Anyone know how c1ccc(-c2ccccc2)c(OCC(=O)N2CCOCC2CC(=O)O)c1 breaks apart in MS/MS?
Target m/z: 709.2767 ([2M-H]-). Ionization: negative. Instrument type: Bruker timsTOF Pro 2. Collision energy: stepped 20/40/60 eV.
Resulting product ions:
| m/z | rel. int. | ion |
|---|---|---|
| 354.134 | 100 | C20H20NO5- |
| 169.066 | 53 | C12H9O- |
| 310.144 | 7 | C19H20NO3- |
| 144.066 | 4 | C6H10NO3- |
| 252.103 | 4 | C16H14NO2- |
| 194.098 | 3 | C14H12N- |
Ion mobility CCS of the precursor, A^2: 257.6
